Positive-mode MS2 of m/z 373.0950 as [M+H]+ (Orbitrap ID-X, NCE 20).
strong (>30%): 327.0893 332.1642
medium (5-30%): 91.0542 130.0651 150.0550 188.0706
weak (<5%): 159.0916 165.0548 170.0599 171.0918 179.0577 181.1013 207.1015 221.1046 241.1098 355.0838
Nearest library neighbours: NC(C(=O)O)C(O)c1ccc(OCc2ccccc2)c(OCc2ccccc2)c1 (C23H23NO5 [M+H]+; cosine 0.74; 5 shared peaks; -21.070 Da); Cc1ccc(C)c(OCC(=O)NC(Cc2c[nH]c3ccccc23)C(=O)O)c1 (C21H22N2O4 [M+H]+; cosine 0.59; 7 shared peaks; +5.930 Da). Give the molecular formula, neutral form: C19H17ClN2O4. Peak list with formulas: 327.0893 C18H16ClN2O2+; 188.0706 C11H10NO2+; 150.0550 C8H8NO2+; 130.0651 C9H8N+; 91.0542 C7H7+. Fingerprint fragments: 130.0651 = indolylmethyl (quinolinium). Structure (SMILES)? O=C(COc1ccc(Cl)cc1)NC(Cc1c[nH]c2ccccc12)C(=O)O.
